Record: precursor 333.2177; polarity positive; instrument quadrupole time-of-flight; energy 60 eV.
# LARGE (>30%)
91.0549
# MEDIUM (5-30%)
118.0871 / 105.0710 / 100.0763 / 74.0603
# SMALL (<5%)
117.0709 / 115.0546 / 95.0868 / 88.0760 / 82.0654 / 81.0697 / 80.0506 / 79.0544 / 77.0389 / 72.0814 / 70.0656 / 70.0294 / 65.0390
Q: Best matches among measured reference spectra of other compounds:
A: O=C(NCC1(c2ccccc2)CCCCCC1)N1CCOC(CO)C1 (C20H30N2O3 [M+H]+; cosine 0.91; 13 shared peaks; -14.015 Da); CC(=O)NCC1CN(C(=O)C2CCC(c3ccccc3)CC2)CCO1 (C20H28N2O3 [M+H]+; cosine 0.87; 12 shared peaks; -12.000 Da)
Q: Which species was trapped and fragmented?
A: [M+H]+
Q: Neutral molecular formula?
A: C19H28N2O3
Q: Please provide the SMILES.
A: C1COC(CO)CN1C(=O)NC(Cc1ccccc1)C1CCCC1
